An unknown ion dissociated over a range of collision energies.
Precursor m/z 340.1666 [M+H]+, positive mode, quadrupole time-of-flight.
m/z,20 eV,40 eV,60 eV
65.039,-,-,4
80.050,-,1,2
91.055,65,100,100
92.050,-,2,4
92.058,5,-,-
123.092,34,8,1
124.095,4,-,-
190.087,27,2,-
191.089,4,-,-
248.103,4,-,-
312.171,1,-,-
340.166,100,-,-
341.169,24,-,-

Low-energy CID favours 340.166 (C19H22N3O3+), whereas high-energy CID favours 91.055 (C7H7+).
Exercise: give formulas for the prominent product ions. 190.087 C11H12NO2+; 123.092 C7H11N2+; 91.055 C7H7+. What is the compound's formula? C19H21N3O3. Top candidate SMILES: CN(Cc1ccccn1)C(=O)C1COCC(=O)N1Cc1ccccc1.
